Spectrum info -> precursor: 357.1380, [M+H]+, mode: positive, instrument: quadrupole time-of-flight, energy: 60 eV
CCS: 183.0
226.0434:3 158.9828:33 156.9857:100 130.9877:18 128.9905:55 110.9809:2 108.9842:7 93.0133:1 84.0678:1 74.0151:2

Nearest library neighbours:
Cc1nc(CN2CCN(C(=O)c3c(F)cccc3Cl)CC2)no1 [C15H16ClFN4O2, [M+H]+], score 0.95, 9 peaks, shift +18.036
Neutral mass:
356.1303
State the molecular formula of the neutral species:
C17H22ClFN2O3
Main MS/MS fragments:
156.9857 C7H3ClFO+, 128.9905 C6H3ClF+, 108.9842 C6H2Cl+
Molecular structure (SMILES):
C(=O)(OC)C(C(C)C)N1CCN(C(=O)c2ccc(F)cc2Cl)CC1
